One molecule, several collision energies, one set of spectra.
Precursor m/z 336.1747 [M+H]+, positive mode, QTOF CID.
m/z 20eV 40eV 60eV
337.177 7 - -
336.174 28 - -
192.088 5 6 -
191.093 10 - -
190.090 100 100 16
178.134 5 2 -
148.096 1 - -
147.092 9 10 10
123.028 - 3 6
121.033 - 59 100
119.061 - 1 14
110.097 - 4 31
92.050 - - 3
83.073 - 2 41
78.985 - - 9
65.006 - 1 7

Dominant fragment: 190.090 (C8H16NO2S+) at low energy, 121.033 (C4H9O2S+) at high energy.
Which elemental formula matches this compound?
C17H25N3O2S
Give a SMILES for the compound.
CCn1c(C2CCCN2CCCS(C)(=O)=O)nc2ccccc21
